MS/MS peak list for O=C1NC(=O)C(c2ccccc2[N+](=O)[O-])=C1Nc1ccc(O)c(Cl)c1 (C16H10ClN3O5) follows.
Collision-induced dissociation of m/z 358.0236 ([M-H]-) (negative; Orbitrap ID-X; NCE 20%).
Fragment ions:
mz:41.998 int:49; mz:118.030 int:27; mz:146.025 int:13; mz:151.991 int:100; mz:167.986 int:27; mz:182.997 int:15; mz:235.051 int:24; mz:268.027 int:17; mz:271.027 int:98; mz:272.011 int:47; mz:287.022 int:11; mz:296.022 int:13; mz:297.030 int:60; mz:311.022 int:21; mz:314.033 int:13; mz:358.023 int:54
